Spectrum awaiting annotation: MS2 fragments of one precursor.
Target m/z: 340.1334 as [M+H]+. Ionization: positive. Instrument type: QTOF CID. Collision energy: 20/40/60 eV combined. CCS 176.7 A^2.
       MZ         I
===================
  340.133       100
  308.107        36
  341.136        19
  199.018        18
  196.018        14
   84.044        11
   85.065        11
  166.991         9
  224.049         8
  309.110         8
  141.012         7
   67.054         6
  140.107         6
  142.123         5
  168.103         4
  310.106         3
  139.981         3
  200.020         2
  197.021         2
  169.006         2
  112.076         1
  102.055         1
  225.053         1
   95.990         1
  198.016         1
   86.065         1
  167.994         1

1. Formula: C15H21N3O4S
2. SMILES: C12CCCC1OCCCN2C(=O)Nc1snc(C)c1C(=O)OC
